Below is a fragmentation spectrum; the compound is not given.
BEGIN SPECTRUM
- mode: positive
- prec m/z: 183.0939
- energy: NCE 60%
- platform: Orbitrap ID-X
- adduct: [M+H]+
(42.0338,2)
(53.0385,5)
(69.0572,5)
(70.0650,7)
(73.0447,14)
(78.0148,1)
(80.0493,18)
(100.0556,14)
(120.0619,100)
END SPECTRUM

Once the [M+H]+ adduct is accounted for, M = 183.0939 - 1.0073 = 182.0866 Da.
Even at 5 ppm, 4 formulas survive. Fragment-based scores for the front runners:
C6H12F2N2O2 -0.3 ppm, 78%
C11H15Cl +2.2 ppm, 3%
C7H16FO2P -3.1 ppm, 8%
m/z 120.0619 is explained by C6H12F2N2O2 as C5H8F2N+; no subformula of C7H16FO2P matches it.
Consensus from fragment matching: C6H12F2N2O2 (-0.3 ppm error, RDBE 1).
Assigned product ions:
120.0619 C5H8F2N+, loss of CH5NO2
100.0556 C5H7FN+, loss of CH6FNO2
70.0650 C4H8N+, loss of C2H5F2NO2
69.0572 C4H7N+, loss of C2H6F2NO2
Class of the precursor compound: Organic acids and derivatives > Carboxylic acids and derivatives > Amino acids, peptides, and analogues
On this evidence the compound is Eflornithine (C6H12F2N2O2), SMILES NCCCC(N)(C(=O)O)C(F)F.
